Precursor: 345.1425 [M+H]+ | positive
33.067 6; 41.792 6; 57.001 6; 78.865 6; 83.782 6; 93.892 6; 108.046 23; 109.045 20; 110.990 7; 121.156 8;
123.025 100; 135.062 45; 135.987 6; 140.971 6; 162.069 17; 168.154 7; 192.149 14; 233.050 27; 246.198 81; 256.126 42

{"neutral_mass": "344.1348", "formula": "C16H19F3N2O3", "smiles": "CN(C)C(=O)CN(CC(F)(F)F)C(=O)C1CCOc2ccccc21", "instrument": "Bruker timsTOF Pro 2", "collision_energy": "40 eV", "ccs": "181.6"}
